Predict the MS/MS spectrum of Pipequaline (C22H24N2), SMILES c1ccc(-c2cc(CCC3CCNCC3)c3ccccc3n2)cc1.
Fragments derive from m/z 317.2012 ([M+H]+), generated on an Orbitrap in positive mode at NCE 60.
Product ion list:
strong [over 30%]: 98.0963 [C6H12N+], 206.0964 [C15H12N+], 219.1042 [C16H13N+], 220.1121 [C16H14N+]. medium [5 to 30%]: 44.0494 [C2H6N+], 56.0494 [C3H6N+], 69.0697 [C5H9+], 70.0649 [C4H8N+], 82.0649 [C5H8N+], 91.0541, 96.0806 [C6H10N+], 118.0650, 130.0650 [C9H8N+], 170.0964 [C12H12N+], 182.0965 [C13H12N+], 184.1121 [C13H14N+], 218.0965 [C16H12N+], 232.1121 [C17H14N+], 317.2013 [C22H25N2+]. weak [up to 5%]: 106.0650.
